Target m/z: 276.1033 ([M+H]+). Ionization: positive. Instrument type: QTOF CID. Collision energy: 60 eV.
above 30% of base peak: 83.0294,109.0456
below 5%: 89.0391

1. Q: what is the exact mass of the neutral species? 275.0958
2. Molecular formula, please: C15H14FNO3
3. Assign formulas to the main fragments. 109.0456 C7H6F+, 89.0391 C7H5+
4. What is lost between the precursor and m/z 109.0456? C8H9NO3
5. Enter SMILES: CCOc1ncccc1C(=O)OCc1ccc(F)cc1
